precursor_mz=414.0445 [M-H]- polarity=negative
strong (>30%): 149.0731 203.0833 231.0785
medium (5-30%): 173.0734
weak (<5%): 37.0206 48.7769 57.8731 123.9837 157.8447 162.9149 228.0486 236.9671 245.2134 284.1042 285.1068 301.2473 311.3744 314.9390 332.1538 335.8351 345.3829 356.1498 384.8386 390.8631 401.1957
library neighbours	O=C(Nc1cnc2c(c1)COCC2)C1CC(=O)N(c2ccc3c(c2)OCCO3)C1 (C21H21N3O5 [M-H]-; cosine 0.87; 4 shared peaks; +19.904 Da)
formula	C19H18BrN3O3
fragments	231.0785 C12H11N2O3-; 203.0833 C11H11N2O2-; 173.0734 C10H9N2O-; 149.0731 C8H9N2O-
smiles	O=C(Nc1cnc2c(c1)COCC2)C1CC(=O)N(c2ccccc2Br)C1
name	1-(2-bromophenyl)-5-oxo-N-{5H,7H,8H-pyrano[4,3-b]pyridin-3-yl}pyrrolidine-3-carboxamide
instrument	Bruker timsTOF Pro 2
collision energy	stepped 20/40/60 eV
ccs	205.9
